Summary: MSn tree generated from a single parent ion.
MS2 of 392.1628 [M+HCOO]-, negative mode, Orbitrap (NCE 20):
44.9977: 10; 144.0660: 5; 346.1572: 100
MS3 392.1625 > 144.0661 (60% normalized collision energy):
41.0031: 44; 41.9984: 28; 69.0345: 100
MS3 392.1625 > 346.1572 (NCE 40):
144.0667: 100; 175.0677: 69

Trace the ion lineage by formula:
C19H23FN3O5- -(C13H13FN2O2)-> C6H10NO3-
C19H23FN3O5- -(CH2O2)-> C18H21FN3O3-
1. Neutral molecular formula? C18H22FN3O3
2. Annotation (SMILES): Cc1c(C(C)NC(=O)C2(O)CCOCC2)cnn1-c1ccc(F)cc1
